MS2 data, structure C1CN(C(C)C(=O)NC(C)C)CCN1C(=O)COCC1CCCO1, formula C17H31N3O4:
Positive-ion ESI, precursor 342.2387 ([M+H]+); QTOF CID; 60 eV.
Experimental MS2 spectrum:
(85.065 100)(C5H9O+)  (113.107 95)(C6H13N2+)  (67.054 81)(C5H7+)  (128.070 64)(C6H10NO2+)  (70.065 63)(C4H8N+)  (125.108 52)(C7H13N2+)  (97.077 46)(C5H9N2+)  (82.065 38)(C5H8N+)
(98.085 35)(C5H10N2+)  (84.080 26)(C5H10N+)  (171.113 25)(C8H15N2O2+)  (83.060 24)(C4H7N2+)  (111.093 19)(C6H11N2+)  (96.082 17)(C6H10N+)  (71.050 15)(C4H7O+)  (139.087 14)(C7H11N2O+)
(68.050 13)(C4H6N+)  (110.083 12)(C6H10N2+)  (84.069 7)(C4H8N2+)
CCS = 183.4
